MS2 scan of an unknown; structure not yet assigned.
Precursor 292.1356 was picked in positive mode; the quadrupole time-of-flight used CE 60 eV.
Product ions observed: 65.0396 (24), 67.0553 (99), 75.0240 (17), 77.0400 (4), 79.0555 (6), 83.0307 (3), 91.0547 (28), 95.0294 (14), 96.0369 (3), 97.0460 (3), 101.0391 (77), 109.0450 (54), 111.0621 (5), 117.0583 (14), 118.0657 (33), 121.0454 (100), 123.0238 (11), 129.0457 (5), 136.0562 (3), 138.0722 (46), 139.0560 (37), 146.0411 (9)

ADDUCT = [M+H]+
PRECURSOR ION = C16H19FNO3+
DIAGNOSTIC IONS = 109.0450 = fluorobenzyl; 91.0547 = benzyl/tropylium
FORMULA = C16H18FNO3
RDBE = 8
GROUPS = ester, amide, methoxy, benzene ring, aryl fluoride
SMILES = COC(=O)C(CNC(=O)C1CC=CC1)c1ccc(F)cc1
